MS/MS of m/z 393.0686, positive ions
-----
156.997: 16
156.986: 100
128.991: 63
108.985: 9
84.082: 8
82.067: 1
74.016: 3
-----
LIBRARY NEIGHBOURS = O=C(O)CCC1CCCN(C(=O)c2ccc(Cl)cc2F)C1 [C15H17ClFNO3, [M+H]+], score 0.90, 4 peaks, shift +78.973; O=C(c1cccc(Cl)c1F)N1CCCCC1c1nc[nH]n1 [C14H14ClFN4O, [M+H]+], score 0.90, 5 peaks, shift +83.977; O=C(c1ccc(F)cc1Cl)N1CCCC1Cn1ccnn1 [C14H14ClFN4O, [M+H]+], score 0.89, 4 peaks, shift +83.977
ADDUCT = [M+H]+
CANDIDATE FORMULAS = C15H18ClFN2O5S (+1.1 ppm), C22H17O3PS (-5.8 ppm), C13H26ClO5PS2 (-8.8 ppm), C13H19F3O6S2 (+9.7 ppm); 221 CHNOPSFCl formulas within 10 ppm
FORMULA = C15H18ClFN2O5S
PRECURSOR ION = C15H19ClFN2O5S+
FRAGMENTS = 128.991 C6H3ClF+; 84.082 C5H10N+
DIAGNOSTIC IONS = 84.082 = tetrahydropyridinium (piperidine type)
GROUPS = carboxylic acid; amide; sulfonamide; benzene ring; piperidine; aryl fluoride; aryl chloride
SMILES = CS(=O)(=O)N1CCC(N(CC(=O)O)C(=O)c2ccc(F)cc2Cl)CC1
INSTRUMENT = Bruker timsTOF Pro 2
COLLISION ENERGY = 60 eV
CCS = 181.1
